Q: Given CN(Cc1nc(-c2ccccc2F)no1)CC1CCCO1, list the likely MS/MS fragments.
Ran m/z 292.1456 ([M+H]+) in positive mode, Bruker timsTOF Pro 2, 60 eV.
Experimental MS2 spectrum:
Large [over 30%]: 84.0813 [C5H10N+], 128.1080 [C7H14NO+]. Medium [5 to 30%]: 83.0501 [C5H7O+], 85.0652 [C5H9O+]. Small [up to 5%]: 71.0496 [C4H7O+], 100.0768 [C5H10NO+].
Collision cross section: 168.4
